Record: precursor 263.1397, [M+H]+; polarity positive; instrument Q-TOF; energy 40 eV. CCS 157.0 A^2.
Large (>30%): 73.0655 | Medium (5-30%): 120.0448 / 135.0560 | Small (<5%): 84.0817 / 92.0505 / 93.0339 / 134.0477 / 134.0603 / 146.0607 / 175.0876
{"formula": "C14H18N2O3", "smiles": "CCOc1cccc(-c2noc(C(C)(C)OC)n2)c1", "name": "3-(3-ethoxyphenyl)-5-(2-methoxypropan-2-yl)-1,2,4-oxadiazole"}
